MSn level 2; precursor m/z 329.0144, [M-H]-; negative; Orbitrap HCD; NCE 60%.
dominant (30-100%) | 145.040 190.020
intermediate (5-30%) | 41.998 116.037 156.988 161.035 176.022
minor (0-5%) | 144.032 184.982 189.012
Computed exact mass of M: 330.0230
Label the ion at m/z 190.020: C9H6N2OS-
What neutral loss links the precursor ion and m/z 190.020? C7H4ClO
Empirical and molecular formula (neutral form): C16H11ClN2O2S
Canonical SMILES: O=C(CSc1nc(=O)c2ccccc2[nH]1)c1ccc(Cl)cc1
